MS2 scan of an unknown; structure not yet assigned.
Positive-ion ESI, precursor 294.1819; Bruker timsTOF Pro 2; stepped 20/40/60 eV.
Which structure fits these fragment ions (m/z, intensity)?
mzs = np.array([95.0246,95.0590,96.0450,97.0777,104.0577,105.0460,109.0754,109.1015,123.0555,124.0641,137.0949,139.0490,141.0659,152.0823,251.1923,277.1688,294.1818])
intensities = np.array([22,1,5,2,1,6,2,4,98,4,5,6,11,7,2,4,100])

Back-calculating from [M+H]+, 294.1819 - 1.0073 yields a neutral mass of 293.1746 Da.
Mass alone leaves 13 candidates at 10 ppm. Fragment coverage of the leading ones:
C15H23N3O3 +2.3 ppm, 94%
C13H28NO4P -3.3 ppm, 23%
C9H24N7O2P +5.8 ppm, 24%
C13H20FN7 -6.1 ppm, 68%
Under C15H23N3O3, m/z 124.0641 reads as C6H8N2O+; under C13H20FN7 it has no valid formula.
Record: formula C15H23N3O3; mass accuracy +2.3 ppm; RDBE 6; chosen by fragment support.
Assigned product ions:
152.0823 C7H10N3O+, loss of C8H14O2
137.0949 C9H13O+, loss of C6H11N3O2
124.0641 C6H8N2O+, loss of C9H16NO2
123.0555 C6H7N2O+, loss of C9H17NO2
109.1015 C8H13+, loss of C7H11N3O3
105.0460 C6H5N2+, loss of C9H19NO3
96.0450 C5H6NO+, loss of C10H18N2O2
95.0246 C4H3N2O+, loss of C11H21NO2
The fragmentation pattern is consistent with CCn1cc(C(=O)NCC(C(=O)O)C2CCCCC2)cn1, formula C15H23N3O3.
